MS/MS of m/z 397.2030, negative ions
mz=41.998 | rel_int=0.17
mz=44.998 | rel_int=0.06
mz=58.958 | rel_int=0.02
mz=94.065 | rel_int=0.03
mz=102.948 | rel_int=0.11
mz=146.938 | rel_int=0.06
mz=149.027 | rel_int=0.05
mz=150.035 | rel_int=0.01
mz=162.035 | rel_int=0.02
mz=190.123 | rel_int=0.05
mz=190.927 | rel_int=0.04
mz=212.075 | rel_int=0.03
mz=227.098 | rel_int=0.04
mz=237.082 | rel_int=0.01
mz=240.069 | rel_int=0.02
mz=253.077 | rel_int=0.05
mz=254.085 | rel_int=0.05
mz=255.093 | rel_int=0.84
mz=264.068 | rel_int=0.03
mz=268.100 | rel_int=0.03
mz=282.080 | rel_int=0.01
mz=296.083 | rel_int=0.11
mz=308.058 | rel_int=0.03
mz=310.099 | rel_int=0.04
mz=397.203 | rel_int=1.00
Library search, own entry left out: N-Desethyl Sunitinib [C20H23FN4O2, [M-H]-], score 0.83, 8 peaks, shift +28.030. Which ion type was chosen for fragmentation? [M-H]-. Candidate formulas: C25H34S2 (+0.2 ppm), C15H32F2N6S2 (+1.2 ppm), C22H27FN4O2 (-3.8 ppm); 35 CHNOPSFCl formulas within 5 ppm. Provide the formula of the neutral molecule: C22H27FN4O2. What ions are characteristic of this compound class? 41.998 = cyanate. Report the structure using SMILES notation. CCN(CC)CCNC(=O)c1c(C)[nH]c(C=C2C(=O)Nc3ccc(F)cc32)c1C. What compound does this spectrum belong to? Sunitinib. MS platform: Orbitrap ID-X. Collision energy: stepped or merged NCE 20/45/60.
